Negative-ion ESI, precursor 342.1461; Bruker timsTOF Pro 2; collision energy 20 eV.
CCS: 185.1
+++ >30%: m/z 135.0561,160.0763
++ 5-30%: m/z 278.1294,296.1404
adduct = [M+HCOO]-
formula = C17H19N3O2
fragments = 296.1404 C17H18N3O2-; 278.1294 C17H16N3O-; 160.0763 C10H10NO-; 135.0561 C7H7N2O-
neutral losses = CH2O2 (formic acid from the adduct) to 296.1404
rdbe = 10
smiles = c1ccnn1C1C(O)CC1NC(=O)C1Cc2ccccc2C1
